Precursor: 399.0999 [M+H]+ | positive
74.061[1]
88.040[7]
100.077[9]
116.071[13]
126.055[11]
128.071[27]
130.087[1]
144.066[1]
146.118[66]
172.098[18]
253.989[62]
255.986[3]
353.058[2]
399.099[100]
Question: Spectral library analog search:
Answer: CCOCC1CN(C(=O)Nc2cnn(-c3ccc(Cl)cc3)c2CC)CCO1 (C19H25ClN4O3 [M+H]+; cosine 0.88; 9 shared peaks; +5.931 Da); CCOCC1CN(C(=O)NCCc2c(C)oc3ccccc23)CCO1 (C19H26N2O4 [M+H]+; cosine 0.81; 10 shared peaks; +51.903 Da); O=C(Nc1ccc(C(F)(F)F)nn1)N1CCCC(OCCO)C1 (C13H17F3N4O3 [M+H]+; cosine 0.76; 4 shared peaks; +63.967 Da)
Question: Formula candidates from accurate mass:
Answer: C21H19FN2OS2 (+0.9 ppm), C17H20Cl2N4O3 (+3.5 ppm), C25H15FO4 (-7.1 ppm), C13H20FN2O9P (+9.0 ppm); 214 CHNOPSFCl formulas within 10 ppm
Question: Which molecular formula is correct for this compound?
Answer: C17H20Cl2N4O3
Question: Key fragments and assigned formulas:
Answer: 253.989 C10H6Cl2N3O+; 146.118 C7H16NO2+; 128.071 C6H10NO2+
Question: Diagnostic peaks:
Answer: 100.077 = methylene-morpholinium
Question: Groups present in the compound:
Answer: urea; benzene ring; morpholine; pyrazole; aryl chloride
Question: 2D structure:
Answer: c1(NC(=O)N2CCOC(COCC)C2)ccn(-c2ccc(Cl)cc2Cl)n1
Question: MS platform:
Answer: Bruker timsTOF Pro 2
Question: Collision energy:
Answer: 20 eV
